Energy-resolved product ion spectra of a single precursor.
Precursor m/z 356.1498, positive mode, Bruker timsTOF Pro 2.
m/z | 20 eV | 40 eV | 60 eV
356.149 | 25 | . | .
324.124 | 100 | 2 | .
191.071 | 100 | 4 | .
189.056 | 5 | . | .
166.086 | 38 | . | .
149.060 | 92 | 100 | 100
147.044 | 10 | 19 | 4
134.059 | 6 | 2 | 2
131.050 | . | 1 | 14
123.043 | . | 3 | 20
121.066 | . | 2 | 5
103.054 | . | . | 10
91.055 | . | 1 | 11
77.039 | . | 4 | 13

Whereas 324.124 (C19H18NO4+) is the most intense fragment under gentle conditions, 149.060 (C9H9O2+) prevails under harsh ones.
- Which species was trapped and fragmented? [M+H]+
- Which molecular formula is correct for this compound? C20H21NO5
- Inferred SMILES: COC(=O)c1ccc(C)c(NC(=O)CCc2ccc3c(c2)OCCO3)c1
